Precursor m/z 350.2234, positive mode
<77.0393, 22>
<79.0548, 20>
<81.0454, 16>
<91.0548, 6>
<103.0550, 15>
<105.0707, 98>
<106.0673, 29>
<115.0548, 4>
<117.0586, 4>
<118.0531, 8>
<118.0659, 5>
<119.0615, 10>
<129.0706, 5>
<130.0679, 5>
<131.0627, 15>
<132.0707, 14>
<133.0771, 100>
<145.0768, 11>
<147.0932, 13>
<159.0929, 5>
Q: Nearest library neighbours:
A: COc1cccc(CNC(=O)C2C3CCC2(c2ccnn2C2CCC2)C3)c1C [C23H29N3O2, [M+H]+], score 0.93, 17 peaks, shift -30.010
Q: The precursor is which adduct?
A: [M+H]+
Q: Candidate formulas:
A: C22H27N3O (+2.0 ppm), C12H28FN9S (-3.2 ppm), C15H24FN9 (+6.5 ppm); 19 CHNOPSFCl formulas within 10 ppm
Q: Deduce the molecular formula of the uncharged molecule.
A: C22H27N3O
Q: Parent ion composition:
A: C22H28N3O+
Q: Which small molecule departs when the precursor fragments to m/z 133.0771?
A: C14H19NO
Q: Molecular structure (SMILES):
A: Cc1cccc(CNC(=O)C2C3CCC2(c2ccnn2C2CCC2)C3)c1
Q: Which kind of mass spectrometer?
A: Bruker timsTOF Pro 2
Q: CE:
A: 60 eV
Q: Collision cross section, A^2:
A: 190.9
